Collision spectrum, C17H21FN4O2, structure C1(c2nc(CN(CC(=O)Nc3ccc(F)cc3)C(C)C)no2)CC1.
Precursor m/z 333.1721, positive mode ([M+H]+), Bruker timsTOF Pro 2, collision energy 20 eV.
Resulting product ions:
#mass/charge | Relative intensity % | ion
223.1248 | 100 | C12H16FN2O+
181.0779 | 29 | C9H10FN2O+
124.0565 | 15 | C7H7FN+
194.1299 | 8 | 
333.1737 | 6 | C17H22FN4O2+
Collision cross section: 180.7
